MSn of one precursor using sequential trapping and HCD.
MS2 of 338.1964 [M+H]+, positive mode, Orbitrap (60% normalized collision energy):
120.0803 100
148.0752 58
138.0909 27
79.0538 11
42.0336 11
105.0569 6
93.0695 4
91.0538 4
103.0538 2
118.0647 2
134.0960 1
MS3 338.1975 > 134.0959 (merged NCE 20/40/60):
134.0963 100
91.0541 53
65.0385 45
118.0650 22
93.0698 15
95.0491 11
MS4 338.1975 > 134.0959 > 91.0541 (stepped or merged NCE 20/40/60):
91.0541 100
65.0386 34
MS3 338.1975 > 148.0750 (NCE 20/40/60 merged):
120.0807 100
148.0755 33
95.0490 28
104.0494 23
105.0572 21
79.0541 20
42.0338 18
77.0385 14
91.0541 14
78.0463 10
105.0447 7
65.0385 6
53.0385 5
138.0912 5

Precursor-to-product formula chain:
C19H24N5O+ -(C10H14N4)-> C9H10NO+
1. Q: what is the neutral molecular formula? C19H23N5O
2. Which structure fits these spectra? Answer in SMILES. CN(C)c1cccc(C(=O)N2CC3CN(c4ncccn4)CC3C2)c1
